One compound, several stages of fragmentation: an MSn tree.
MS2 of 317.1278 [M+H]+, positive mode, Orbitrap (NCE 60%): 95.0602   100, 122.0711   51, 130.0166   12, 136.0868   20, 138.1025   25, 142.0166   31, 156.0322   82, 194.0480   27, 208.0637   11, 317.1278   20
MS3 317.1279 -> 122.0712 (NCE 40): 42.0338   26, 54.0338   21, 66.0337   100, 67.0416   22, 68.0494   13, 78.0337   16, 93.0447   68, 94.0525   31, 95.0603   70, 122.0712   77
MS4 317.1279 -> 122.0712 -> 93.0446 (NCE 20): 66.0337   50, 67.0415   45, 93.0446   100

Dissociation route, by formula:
C15H18ClN6+ -(C9H10ClN3)-> C6H8N3+ -(CH3N)-> C5H5N2+
FORMULA: C15H17ClN6
SMILES: Cc1ccc(N2CC3CN(c4ncc(Cl)cn4)CC3C2)nn1
